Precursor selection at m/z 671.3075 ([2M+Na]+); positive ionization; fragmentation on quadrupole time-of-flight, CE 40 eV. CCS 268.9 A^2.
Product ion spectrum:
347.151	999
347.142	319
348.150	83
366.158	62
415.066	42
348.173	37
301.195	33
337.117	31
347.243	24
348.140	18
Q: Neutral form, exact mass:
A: 324.1586
Q: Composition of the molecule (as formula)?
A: C18H20N4O2
Q: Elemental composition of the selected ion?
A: C36H40N8NaO4+
